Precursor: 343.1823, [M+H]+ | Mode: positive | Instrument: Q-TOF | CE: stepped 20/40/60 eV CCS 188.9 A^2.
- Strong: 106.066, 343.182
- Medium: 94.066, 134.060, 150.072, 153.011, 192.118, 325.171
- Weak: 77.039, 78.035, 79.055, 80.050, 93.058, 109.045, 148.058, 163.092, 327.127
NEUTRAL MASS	342.1744
FORMULA	C20H23FN2O2
FRAGMENTS	325.171 C20H22FN2O+; 192.118 C12H15FN+; 150.072 C9H9FN+; 134.060 C8H8NO+; 106.066 C7H8N+; 94.066 C6H8N+; 77.039 C6H5+
DIAGNOSTIC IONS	109.045 = fluorobenzyl, 77.039 = phenyl
GROUPS	amide, alcohol, benzene ring, pyridine, piperidine, aryl fluoride
SMILES	O=C(CCc1ccncc1)N1CCC(O)(Cc2ccccc2F)CC1
NAME	1-{4-[(2-fluorophenyl)methyl]-4-hydroxypiperidin-1-yl}-3-(pyridin-4-yl)propan-1-one
